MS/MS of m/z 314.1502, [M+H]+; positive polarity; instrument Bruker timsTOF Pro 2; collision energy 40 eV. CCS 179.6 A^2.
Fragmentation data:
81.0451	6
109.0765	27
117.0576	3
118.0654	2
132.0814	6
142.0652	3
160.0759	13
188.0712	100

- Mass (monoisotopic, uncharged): 313.1426
- The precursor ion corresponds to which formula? C17H20N3O3+
- Base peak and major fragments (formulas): 188.0712 C11H10NO2+; 160.0759 C10H10NO+; 132.0814 C9H10N+; 109.0765 C6H9N2+; 81.0451 C4H5N2+
- Calculated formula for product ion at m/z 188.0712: C11H10NO2+
- Name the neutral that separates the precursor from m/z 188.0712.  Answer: C6H10N2O
- Determine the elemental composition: C17H19N3O3
- Unsaturation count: 10
- Groups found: ester, lactam, benzene ring, pyrazole
- Report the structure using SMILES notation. CN1C(=O)CCc2cc(C(=O)OCCCn3cccn3)ccc21
